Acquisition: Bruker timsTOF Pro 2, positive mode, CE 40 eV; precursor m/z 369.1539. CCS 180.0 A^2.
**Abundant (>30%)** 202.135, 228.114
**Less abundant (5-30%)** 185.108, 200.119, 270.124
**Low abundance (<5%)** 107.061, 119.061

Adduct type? [M+H]+. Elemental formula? C17H19F3N4O2. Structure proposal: n1c(C2CCN(C(=O)CC(=O)NCC(F)(F)F)CC2)[nH]c2ccccc12.
